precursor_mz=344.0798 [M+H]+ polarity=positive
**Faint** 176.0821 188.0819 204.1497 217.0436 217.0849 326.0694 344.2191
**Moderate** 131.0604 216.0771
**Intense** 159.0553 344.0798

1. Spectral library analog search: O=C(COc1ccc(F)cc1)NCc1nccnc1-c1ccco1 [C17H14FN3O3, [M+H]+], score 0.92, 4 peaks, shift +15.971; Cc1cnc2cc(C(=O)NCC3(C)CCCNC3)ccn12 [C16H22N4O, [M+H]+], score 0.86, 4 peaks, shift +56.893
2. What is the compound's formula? C17H14ClN3O3
3. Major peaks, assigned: 326.0694 C17H13ClN3O2+, 216.0771 C11H10N3O2+, 188.0819 C10H10N3O+, 176.0821 C9H10N3O+, 159.0553 C9H7N2O+, 131.0604 C8H7N2+
4. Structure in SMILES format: c1(Cl)ccc(OCC(=O)NCc2nccnc2-c2ccoc2)cc1
5. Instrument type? Orbitrap ID-X
6. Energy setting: 20% (normalized)
